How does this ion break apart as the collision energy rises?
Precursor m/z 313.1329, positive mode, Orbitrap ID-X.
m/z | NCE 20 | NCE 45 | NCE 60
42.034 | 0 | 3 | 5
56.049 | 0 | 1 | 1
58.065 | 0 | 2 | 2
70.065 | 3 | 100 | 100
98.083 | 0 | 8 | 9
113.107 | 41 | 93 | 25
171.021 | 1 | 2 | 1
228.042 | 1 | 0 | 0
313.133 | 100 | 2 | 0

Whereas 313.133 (C13H21N4O3S+) is the most intense fragment under gentle conditions, 70.065 (C4H8N+) prevails under harsh ones.
What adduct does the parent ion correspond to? [M+H]+
Main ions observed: 113.107 C6H13N2+, 70.065 C4H8N+
Suggest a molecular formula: C13H20N4O3S
What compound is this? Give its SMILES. CN1CCN(CC(=O)Nc2ccc(S(N)(=O)=O)cc2)CC1
